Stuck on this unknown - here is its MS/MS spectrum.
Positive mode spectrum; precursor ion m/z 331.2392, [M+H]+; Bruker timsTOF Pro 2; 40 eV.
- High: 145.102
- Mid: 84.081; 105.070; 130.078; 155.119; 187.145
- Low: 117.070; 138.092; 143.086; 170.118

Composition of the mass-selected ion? C20H31N2O2+
Peak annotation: 187.145 C9H19N2O2+; 170.118 C9H16NO2+; 155.119 C8H15N2O+; 145.102 C11H13+; 130.078 C10H10+; 117.070 C9H9+; 105.070 C8H9+; 84.081 C5H10N+
The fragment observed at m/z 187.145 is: C9H19N2O2+
Assigned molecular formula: C20H30N2O2
What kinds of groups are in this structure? amide, methoxy, secondary amine, benzene ring, piperidine
What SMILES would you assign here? COCCC(=O)N1CCC(NC2c3cc(C)ccc3CC2C)CC1
